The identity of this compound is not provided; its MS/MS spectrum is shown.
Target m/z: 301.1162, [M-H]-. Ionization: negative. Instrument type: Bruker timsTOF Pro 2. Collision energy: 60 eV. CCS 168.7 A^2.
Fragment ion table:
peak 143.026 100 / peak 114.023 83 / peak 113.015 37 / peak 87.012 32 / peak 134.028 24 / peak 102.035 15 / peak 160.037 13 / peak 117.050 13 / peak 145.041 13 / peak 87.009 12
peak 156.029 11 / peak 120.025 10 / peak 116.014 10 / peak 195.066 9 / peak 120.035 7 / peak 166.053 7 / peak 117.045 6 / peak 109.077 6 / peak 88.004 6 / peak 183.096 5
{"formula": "C14H17F3N2O2", "smiles": "n1ccc(C(F)(F)F)c(CC(=O)NC2CCOC2(C)C)c1"}
